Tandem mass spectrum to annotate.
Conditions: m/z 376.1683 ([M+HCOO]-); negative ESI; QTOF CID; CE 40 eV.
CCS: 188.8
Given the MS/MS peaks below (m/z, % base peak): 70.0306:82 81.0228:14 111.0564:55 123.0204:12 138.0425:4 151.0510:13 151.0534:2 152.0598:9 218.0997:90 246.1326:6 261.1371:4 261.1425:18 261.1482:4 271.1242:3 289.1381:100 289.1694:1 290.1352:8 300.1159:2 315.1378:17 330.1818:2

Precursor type [M+HCOO]-; M(neutral) = 376.1683 - 44.9982 = 331.1701 Da.
Formula: C18H22FN3O2, +1.5 ppm, RDBE 9 (one of 34 candidates at 10 ppm).
Consistent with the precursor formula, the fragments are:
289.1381 C16H18FN2O2-, loss of C3H5NO2
218.0997 C13H13FNO-, loss of C6H10N2O3
151.0510 C7H7N2O2-, loss of C12H16FNO2
138.0425 C6H6N2O2-, loss of C13H17FNO2
123.0204 C5H3N2O2-, loss of C14H20FNO2
111.0564 C5H7N2O-, loss of C14H16FNO3
Best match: O=C(Nc1c(C)noc1C)NC1(C(C)(C)c2ccc(F)cc2)CC1 [C18H22FN3O2]
